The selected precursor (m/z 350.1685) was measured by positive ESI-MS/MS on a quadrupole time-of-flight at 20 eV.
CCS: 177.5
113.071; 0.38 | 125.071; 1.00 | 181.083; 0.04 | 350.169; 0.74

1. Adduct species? [M+H]+
2. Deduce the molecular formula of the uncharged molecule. C18H21F2N3O2
3. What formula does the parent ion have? C18H22F2N3O2+
4. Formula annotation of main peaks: 181.083 C11H11F2+; 125.071 C6H9N2O+; 113.071 C5H9N2O+
5. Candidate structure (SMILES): COc1nn(C)cc1CNC(=O)C1(c2cc(F)cc(F)c2)CCCC1
